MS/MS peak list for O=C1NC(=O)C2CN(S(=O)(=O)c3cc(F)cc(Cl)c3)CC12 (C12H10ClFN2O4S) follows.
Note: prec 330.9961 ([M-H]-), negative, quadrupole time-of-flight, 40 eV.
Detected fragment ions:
intense:
110.0253
moderate:
128.9905 [C6H3ClF-], 192.9531 [C6H3ClFO2S-], 330.9961 [C12H9ClFN2O4S-]
faint:
137.0362 [C6H5N2O2-], 139.0509 [C6H7N2O2-]
